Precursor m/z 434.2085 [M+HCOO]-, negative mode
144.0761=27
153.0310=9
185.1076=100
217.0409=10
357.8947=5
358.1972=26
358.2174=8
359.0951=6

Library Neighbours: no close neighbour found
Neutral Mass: 389.2103
Candidate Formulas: C24H27N3O2 (-0.1 ppm), C21H31ClF3N (+1.5 ppm), C14H30F3N5O2S (+7.9 ppm); 60 CHNOPSFCl formulas within 10 ppm
Formula: C24H27N3O2
Fragments: 185.1076 C12H13N2-
Groups: amide, alcohol, benzene ring, pyrrolidine, pyrazole
Smiles: Cc1cc(C)n(-c2ccc(CC(=O)N3CCC(CO)(c4ccccc4)C3)cc2)n1
Instrument: Bruker timsTOF Pro 2
Collision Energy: stepped 20/40/60 eV
Ccs: 209.3
